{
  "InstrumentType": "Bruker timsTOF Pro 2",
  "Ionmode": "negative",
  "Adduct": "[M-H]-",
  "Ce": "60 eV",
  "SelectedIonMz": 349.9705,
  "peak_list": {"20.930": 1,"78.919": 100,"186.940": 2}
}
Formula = C11H14BrNO5S
Fragments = 78.919 Br-
Smiles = CN(C(C)C(=O)O)S(=O)(=O)c1cc(Br)cc(OC)c1
